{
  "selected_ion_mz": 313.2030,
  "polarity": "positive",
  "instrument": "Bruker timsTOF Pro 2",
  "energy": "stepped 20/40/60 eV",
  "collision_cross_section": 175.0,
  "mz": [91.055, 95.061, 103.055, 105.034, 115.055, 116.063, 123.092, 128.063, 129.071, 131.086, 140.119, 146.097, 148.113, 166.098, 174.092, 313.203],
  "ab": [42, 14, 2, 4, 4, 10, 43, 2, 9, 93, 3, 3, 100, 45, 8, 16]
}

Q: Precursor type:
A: [M+H]+
Q: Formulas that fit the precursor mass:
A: C10H26ClFN8 (+1.4 ppm), C18H24N4O (+2.3 ppm), C10H28N6O3S (+4.4 ppm); 20 CHNOPSFCl formulas within 10 ppm
Q: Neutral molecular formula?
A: C18H24N4O
Q: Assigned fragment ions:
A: 166.098 C8H12N3O+; 148.113 C10H14N+; 131.086 C10H11+; 123.092 C7H11N2+; 91.055 C7H7+
Q: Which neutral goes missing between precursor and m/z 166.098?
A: C10H13N
Q: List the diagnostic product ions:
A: 91.055 = benzyl/tropylium
Q: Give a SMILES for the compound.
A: Cc1cc(CC(C)NC(=O)N2CCCC2c2ccccc2)n[nH]1
